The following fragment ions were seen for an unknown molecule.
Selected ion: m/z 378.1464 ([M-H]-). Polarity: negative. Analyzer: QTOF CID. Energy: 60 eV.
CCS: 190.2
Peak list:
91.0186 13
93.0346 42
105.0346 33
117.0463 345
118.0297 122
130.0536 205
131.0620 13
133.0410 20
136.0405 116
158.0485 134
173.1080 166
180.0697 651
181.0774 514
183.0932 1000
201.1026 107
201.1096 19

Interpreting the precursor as [M-H]- gives M = 378.1464 + 1.0073, i.e. 379.1537 Da.
94 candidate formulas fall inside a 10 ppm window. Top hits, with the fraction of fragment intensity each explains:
C14H21N9O2S -0.6 ppm, 100%
C21H21N3O4 +1.2 ppm, 100%
C18H22FN3O5 -1.8 ppm, 100%
C11H19F2N9O4 +2.3 ppm, 100%
Parsimony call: C21H21N3O4 (+1.2 ppm, RDBE 13) beats C14H21N9O2S, which covers the fragments equally but needs more heteroatom kinds.
Consistent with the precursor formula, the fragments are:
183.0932 C12H11N2-, loss of C9H9NO4
181.0774 C12H9N2-, loss of C9H11NO4
180.0697 C12H8N2-, loss of C9H12NO4
173.1080 C11H13N2-, loss of C10H7NO4
158.0485 C9H6N2O-, loss of C12H14NO3
136.0405 C7H6NO2-, loss of C14H14N2O2
130.0536 C8H6N2-, loss of C13H14NO4
118.0297 C7H4NO-, loss of C14H16N2O3
117.0463 C7H5N2-, loss of C14H15NO4
Everything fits 2-(2-oxo-2-{3'-oxo-3',4'-dihydro-1'H-spiro[cyclopentane-1,2'-quinoxalin]-1'-yl}ethoxy)benzamide, C21H21N3O4, SMILES NC(=O)c1ccccc1OCC(=O)N1c2ccccc2NC(=O)C12CCCC2.
